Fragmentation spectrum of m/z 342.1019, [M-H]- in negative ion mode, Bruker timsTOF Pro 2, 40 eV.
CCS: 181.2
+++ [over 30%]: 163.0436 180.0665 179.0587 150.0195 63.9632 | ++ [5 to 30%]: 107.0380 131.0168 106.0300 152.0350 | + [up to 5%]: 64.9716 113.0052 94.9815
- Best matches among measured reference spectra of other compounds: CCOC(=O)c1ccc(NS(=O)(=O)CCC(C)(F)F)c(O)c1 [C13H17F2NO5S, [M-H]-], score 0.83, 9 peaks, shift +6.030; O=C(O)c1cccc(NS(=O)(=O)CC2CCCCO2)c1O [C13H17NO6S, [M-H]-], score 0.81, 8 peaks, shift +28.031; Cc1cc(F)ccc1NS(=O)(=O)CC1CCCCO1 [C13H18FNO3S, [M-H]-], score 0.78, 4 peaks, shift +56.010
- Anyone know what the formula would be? C15H21NO6S
- Give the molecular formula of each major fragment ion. 180.0665 C9H10NO3-, 179.0587 C9H9NO3-, 163.0436 C6H11O3S-, 150.0195 C7H4NO3-, 131.0168 C5H7O2S-, 107.0380 C6H5NO-, 106.0300 C6H4NO-, 63.9632 O2S-
- Structure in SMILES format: CCOC(=O)c1ccc(NS(=O)(=O)CC2(OC)CCC2)c(O)c1
